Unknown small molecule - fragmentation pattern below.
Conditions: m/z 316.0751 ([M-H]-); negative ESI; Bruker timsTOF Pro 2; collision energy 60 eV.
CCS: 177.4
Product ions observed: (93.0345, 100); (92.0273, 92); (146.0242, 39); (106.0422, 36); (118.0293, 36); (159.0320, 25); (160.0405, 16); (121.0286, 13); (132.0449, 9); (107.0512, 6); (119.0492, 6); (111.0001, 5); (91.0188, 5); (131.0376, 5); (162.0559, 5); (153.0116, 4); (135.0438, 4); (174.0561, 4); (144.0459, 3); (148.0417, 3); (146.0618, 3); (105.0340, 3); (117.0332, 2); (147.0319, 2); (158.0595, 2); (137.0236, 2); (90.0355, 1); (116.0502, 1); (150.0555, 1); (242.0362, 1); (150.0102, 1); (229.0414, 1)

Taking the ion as [M-H]-, the neutral mass is 316.0751 + 1.0073 = 317.0824 Da.
Accurate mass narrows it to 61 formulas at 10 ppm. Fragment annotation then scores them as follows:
C9H16N7O2PS 0.0 ppm, 100%
C17H16ClNO3 +1.6 ppm, 100%
C16H16NO4P +2.2 ppm, 100%
C15H12FN3O4 +3.8 ppm, 100%
C17H16ClNO3 and C16H16NO4P tie on the fragments. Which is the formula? C17H16ClNO3 (+1.6 ppm, RDBE 10).
Which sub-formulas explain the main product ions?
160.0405 C9H6NO2-, loss of C8H9ClO
159.0320 C9H5NO2-, loss of C8H10ClO
146.0242 C8H4NO2-, loss of C9H11ClO
118.0293 C7H4NO-, loss of C10H11ClO2
93.0345 C6H5O-, loss of C11H10ClNO2
Bond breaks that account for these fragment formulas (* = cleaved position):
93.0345 *c1cccc(O)c1
Result: 3-[2-(4-chlorophenyl)morpholine-4-carbonyl]phenol | C17H16ClNO3 | c1(O)cccc(C(=O)N2CCOC(c3ccc(Cl)cc3)C2)c1
